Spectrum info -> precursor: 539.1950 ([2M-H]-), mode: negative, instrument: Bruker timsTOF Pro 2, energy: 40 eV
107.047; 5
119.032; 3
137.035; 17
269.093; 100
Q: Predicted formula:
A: C15H14N2O3
Q: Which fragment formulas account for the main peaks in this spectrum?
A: 269.093 C15H13N2O3-; 137.035 C6H5N2O2-
Q: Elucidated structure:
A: O=C(NC1COc2ccccc2C1)c1ccc(O)nc1
